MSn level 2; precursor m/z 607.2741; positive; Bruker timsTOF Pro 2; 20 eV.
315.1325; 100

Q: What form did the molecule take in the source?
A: [2M+Na]+
Q: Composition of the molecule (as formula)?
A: C15H20N2O4
Q: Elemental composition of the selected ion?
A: C30H40N4NaO8+
Q: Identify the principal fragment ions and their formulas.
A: 315.1325 C15H20N2NaO4+
